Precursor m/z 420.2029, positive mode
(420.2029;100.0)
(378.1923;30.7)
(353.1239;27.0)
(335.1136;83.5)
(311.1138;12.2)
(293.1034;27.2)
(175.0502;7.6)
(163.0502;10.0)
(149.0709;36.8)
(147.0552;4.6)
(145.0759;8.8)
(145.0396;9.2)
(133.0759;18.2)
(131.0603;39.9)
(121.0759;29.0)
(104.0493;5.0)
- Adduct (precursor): [M+H]+
- Monoisotopic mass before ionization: 419.1957
- Formula: C23H25N5O3
- Can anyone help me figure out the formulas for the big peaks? 335.1136 C18H15N4O3+; 149.0709 C8H9N2O+; 131.0603 C8H7N2+
- Report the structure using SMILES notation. CC(=O)Nc1ccc(NC(=O)Cn2nc(C(=O)N3CCCCC3)c3ccccc32)cc1
- Known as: N-(4-ACETAMIDOPHENYL)-2-[3-(PIPERIDINE-1-CARBONYL)-1H-INDAZOL-1-YL]ACETAMIDE
- Which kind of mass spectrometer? Orbitrap ID-X, MSn scans merged into one pseudo-MS2
- CE: merged NCE 20/30/40/60
